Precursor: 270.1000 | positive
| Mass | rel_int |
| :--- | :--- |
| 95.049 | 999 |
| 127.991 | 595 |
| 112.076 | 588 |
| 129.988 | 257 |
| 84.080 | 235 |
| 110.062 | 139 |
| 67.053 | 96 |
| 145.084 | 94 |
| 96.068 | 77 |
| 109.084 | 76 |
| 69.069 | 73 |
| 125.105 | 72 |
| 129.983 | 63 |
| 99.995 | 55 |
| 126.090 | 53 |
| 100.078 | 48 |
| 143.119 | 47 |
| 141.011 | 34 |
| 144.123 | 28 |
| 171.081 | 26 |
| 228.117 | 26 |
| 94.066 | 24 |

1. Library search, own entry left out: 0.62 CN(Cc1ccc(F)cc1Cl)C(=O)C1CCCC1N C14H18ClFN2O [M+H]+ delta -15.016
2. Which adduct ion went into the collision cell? [M+H]+
3. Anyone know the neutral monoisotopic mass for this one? 269.0931
4. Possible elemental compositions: C12H16ClN3O2 (-1.4 ppm), C7H17Cl2N7 (+1.8 ppm), C10H20FNO2S2 (+2.9 ppm), C7H13F2N5O4 (-3.1 ppm); 21 CHNOPSFCl formulas within 10 ppm
5. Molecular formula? C12H16ClN3O2
6. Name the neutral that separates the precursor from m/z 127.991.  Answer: C7H14N2O
7. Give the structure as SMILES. CNC(=O)C1CCCC1NC(=O)c1cc(Cl)c[nH]1
8. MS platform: Bruker timsTOF Pro 2
9. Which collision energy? 40 eV
10. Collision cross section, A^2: 160.8
